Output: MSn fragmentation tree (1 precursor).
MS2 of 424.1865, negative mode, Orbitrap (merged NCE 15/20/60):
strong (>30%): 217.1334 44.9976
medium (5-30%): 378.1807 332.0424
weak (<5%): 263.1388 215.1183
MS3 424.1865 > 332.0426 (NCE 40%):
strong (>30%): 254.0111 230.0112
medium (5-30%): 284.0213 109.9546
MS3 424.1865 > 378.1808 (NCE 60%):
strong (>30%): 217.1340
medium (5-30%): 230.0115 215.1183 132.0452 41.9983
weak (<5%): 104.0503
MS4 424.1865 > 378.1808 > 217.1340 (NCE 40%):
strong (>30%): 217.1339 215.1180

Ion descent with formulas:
C23H26N3O5- -(CH2O2)-> C22H24N3O3- -(C9H7NO2)-> C13H17N2O-
{"adduct": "[M+HCOO]-", "formula": "C22H25N3O3", "name": "N4-benzyl-N1-(2,3-dihydro-1-benzofuran-3-yl)piperidine-1,4-dicarboxamide", "smiles": "C(NC(=O)C1CCN(C(=O)NC2COc3ccccc32)CC1)c1ccccc1"}
